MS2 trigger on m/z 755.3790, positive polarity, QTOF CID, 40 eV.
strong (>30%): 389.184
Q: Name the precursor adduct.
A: [2M+Na]+
Q: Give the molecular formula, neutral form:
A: C22H26N2O3
